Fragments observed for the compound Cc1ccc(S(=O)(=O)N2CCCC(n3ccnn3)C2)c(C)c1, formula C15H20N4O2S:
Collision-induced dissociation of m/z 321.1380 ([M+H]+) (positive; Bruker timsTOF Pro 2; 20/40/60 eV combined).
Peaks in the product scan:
252.107 [100] 105.071 [76] 169.033 [24] 198.059 [18] 79.055 [12] 103.055 [10] 77.039 [10] 321.139 [6]
Ion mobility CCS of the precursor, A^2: 173.1
